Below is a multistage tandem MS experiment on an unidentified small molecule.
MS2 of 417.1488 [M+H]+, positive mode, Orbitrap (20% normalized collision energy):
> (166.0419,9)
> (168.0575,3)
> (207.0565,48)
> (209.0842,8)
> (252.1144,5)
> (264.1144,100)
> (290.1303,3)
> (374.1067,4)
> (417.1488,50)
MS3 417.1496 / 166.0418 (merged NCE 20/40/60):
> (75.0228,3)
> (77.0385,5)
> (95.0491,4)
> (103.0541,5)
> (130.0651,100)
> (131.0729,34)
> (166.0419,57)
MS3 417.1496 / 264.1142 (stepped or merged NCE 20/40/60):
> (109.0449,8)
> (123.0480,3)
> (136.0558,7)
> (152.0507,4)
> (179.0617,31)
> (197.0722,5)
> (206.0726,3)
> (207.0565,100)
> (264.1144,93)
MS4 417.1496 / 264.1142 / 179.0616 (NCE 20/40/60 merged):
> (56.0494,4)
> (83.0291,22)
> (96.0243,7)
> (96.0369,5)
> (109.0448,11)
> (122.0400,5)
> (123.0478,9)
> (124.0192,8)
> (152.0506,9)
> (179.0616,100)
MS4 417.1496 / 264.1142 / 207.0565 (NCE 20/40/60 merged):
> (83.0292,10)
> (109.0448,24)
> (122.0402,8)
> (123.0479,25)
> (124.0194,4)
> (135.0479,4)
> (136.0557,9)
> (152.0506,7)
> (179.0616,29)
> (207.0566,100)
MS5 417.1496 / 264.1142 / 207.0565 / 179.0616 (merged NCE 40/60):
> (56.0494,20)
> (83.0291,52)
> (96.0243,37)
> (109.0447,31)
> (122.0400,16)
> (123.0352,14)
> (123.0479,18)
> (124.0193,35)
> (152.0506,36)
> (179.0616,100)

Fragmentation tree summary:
C21H23ClFN4O2+, minus C12H14FN3O2 gives C9H9ClN+
C21H23ClFN4O2+, minus C8H8ClN gives C13H15FN3O2+, minus C4H7NO gives C9H8FN2O+
C21H23ClFN4O2+, minus C8H8ClN gives C13H15FN3O2+, minus C3H7N gives C10H8FN2O2+, minus CO gives C9H8FN2O+
Which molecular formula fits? C21H22ClFN4O2. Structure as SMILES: O=C(c1cc(N2CCNC2=O)ccc1F)N1CCCN(c2ccccc2Cl)CC1.
